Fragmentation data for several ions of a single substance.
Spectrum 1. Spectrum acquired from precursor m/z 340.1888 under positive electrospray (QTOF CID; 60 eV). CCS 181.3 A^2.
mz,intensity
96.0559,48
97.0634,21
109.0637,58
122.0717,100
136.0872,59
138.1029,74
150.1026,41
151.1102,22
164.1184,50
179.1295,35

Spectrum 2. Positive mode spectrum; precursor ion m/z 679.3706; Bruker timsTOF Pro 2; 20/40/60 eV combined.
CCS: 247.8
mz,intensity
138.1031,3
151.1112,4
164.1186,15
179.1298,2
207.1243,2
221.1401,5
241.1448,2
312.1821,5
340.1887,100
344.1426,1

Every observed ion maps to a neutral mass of 339.1815 from 340.1888 as [M+H]+, 339.1817 from 679.3706 as [2M+H]+.
Formula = C17H21N7O
Fragments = from the [M+H]+ precursor, 164.1184 C9H14N3+, 138.1029 C7H12N3+, 136.0872 C7H10N3+, 122.0717 C6H8N3+, 96.0559 C4H6N3+
Smiles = CC(NC(=O)Cn1nnc2ccccc21)c1nnc2n1CCCCC2
